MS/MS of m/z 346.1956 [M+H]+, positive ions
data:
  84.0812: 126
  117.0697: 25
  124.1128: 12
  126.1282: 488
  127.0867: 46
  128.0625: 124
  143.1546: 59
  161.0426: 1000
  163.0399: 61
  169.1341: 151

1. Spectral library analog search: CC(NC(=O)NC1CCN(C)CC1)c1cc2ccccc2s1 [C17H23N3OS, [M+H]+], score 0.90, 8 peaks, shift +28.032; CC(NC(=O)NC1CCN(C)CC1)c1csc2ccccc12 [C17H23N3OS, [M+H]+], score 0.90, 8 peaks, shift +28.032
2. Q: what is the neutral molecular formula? C19H27N3OS
3. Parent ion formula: C19H28N3OS+
4. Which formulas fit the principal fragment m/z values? 169.1341 C9H17N2O+; 161.0426 C10H9S+; 143.1546 C8H19N2+; 126.1282 C8H16N+; 84.0812 C5H10N+
5. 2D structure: CC(NC(=O)NC1CCN(C(C)C)CC1)c1cc2ccccc2s1
6. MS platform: Bruker timsTOF Pro 2
7. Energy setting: 40 eV
8. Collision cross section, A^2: 184.4
